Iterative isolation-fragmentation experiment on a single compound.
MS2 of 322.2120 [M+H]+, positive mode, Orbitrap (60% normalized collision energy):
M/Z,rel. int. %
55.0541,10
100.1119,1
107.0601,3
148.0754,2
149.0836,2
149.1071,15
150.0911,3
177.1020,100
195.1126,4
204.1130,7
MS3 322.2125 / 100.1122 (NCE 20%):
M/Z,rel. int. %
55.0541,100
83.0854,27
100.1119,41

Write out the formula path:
C17H28N3O3+, minus C11H14N2O3 gives C6H14N+
{"formula": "C17H27N3O3", "smiles": "CCC(C)C(CO)NC(=O)Cn1nc2c(cc1=O)CCCCC2"}
